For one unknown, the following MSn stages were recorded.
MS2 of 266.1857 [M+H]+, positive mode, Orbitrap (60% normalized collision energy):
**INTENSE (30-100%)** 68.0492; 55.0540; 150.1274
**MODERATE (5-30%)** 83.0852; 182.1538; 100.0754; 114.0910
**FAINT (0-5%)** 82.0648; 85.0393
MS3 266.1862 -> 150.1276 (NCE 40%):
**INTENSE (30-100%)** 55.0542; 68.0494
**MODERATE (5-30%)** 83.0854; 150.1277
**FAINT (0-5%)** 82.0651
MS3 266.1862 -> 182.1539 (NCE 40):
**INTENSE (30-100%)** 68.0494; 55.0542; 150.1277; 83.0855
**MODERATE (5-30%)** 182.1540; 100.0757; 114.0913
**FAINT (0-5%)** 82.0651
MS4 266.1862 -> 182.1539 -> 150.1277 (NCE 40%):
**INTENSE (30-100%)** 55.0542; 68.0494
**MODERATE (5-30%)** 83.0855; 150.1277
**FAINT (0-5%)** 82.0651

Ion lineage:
C14H24N3O2+ -(C4H8N2O2)-> C10H16N+
C14H24N3O2+ -(C3H4N2O)-> C11H20NO+ -(CH4O)-> C10H16N+
Q: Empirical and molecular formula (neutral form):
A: C14H23N3O2
Q: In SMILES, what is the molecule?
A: COC1CC(c2nnc(C)o2)N(CC2CCCC2)C1
